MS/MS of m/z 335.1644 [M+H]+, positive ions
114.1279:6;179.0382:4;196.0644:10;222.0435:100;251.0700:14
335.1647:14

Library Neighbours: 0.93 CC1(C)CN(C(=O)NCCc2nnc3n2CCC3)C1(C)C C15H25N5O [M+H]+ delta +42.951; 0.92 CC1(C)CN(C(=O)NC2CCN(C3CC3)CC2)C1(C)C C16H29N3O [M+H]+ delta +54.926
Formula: C17H23ClN4O
Fragments: 251.0700 C11H12ClN4O+; 222.0435 C10H9ClN3O+; 196.0644 C9H11ClN3+
Smiles: Cn1c(CNC(=O)N2CC(C)(C)C2(C)C)nc2cccc(Cl)c21
Instrument: Bruker timsTOF Pro 2
Collision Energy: 20 eV
Ccs: 183.7
